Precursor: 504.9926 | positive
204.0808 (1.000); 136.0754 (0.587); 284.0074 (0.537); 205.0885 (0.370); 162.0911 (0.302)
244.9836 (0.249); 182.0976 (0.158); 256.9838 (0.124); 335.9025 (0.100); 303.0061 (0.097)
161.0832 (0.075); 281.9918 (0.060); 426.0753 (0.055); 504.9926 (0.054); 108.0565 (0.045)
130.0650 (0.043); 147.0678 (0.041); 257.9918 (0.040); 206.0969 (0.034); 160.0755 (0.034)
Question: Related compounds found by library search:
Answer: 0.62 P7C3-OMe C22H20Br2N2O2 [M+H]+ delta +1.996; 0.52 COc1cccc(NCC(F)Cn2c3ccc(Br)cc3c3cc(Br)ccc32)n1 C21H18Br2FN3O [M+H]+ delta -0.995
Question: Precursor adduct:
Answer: [M+H]+
Question: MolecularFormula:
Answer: C22H19Br2FN2O
Question: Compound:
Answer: P7C3-A20
Question: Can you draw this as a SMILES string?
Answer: COc1cccc(NCC(F)Cn2c3ccc(Br)cc3c3cc(Br)ccc32)c1
Question: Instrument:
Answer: Orbitrap ID-X
Question: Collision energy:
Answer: merged NCE 20/30/60
